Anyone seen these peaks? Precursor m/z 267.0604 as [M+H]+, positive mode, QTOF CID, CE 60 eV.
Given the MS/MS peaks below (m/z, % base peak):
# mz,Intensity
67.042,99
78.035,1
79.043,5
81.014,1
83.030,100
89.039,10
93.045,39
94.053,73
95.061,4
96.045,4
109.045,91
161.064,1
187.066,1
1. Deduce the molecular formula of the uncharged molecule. C12H11FN2O2S
2. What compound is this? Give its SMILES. Cc1cc(S(=O)(=O)Nc2ccncc2)ccc1F
